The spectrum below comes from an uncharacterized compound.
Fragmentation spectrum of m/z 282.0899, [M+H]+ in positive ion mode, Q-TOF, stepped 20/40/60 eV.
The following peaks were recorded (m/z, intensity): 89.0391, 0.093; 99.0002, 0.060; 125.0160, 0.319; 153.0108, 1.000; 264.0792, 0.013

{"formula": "C14H16ClNO3", "smiles": "Cc1ccc(C(=O)N(CCC(=O)O)C2CC2)c(Cl)c1", "name": "3-[1-(2-chloro-4-methylphenyl)-N-cyclopropylformamido]propanoic acid"}
